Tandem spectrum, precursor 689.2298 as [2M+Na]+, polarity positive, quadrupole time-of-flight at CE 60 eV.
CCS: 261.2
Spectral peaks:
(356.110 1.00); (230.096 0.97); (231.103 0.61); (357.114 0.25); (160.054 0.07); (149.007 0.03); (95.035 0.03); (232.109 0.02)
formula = C18H20FNO2S
smiles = CC(C)(C(=O)NCCS(=O)c1ccccc1)c1ccc(F)cc1
name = N-[2-(benzenesulfinyl)ethyl]-2-(4-fluorophenyl)-2-methylpropanamide
